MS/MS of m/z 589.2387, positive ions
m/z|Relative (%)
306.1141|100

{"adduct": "[2M+Na]+", "formula": "C14H21NO3S", "fragments": "306.1141 C14H21NNaO3S+", "instrument": "Bruker timsTOF Pro 2", "collision_energy": "40 eV", "ccs": "252.8"}
